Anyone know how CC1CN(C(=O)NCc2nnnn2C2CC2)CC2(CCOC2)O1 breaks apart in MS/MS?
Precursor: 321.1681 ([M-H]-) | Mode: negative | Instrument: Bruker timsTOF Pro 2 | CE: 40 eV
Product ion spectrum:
[81.046,100],[85.030,36],[136.052,10],[207.058,6],[138.055,4],[164.056,4],[179.065,3]
Collision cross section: 178.1
